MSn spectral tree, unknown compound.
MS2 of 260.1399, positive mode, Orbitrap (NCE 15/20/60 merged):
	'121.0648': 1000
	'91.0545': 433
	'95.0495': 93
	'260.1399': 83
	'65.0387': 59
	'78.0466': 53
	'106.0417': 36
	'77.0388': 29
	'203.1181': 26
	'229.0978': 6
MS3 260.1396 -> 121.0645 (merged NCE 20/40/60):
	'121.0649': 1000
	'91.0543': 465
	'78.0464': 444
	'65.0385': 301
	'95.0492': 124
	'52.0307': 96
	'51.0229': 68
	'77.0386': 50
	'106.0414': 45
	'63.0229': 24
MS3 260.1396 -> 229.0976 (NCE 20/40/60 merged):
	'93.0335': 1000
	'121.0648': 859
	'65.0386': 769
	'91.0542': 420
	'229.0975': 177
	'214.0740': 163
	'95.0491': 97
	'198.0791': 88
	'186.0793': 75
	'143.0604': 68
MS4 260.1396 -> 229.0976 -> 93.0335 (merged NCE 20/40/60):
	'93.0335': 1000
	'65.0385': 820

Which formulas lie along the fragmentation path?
C14H18N3O2+ -(C6H9N3O)-> C8H9O+
C14H18N3O2+ -(CH5N)-> C13H13N2O2+ -(C7H8N2O)-> C6H5O+
Which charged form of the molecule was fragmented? [M+H]+. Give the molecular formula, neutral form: C14H17N3O2. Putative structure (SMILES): N(C)(Cc1cccc(OC)c1)C(=O)c1[nH]ncc1C.
